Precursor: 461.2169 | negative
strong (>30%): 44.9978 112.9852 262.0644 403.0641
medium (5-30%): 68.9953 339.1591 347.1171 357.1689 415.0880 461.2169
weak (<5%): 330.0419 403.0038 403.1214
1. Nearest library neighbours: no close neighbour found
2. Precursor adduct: [M+HCOO]-
3. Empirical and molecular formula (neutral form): C24H32O6
4. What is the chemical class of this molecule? Lipids and lipid-like molecules > Steroids and steroid derivatives > Hydroxysteroids
5. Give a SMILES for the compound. CC1(C)OC2CC3C4CCC5=CC(=O)C=CC5(C)C4C(O)CC3(C)C2(C(=O)CO)O1
6. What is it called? Desonide
7. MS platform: Orbitrap ID-X
8. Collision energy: NCE 20%
